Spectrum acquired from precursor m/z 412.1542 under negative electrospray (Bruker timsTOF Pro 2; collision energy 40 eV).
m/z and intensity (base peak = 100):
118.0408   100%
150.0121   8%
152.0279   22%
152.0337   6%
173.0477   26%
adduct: [M-H]-
formula: C21H24ClN5O2
smiles: CC1(C)CN(C(CNC(=O)c2cnn3ccncc23)c2ccc(Cl)cc2)CCO1
name: N-[2-(4-chlorophenyl)-2-(2,2-dimethylmorpholin-4-yl)ethyl]pyrazolo[1,5-a]pyrazine-3-carboxamide
